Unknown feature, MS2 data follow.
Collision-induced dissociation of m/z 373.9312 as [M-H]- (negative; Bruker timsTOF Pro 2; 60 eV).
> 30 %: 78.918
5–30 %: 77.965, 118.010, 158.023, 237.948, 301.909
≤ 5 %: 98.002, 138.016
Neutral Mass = 374.9388
Precursor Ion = C10H8BrF3NO4S-
Fragments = 301.909 C10H3BrF2NOS-, 78.918 Br-, 77.965 NO2S-
Diagnostic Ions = 78.918 = bromide
Formula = C10H9BrF3NO4S
Rdbe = 5
Groups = carboxylic acid; sulfonamide; benzene ring; trifluoromethyl; aryl bromide
Smiles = O=C(O)CCNS(=O)(=O)c1cc(Br)cc(C(F)(F)F)c1
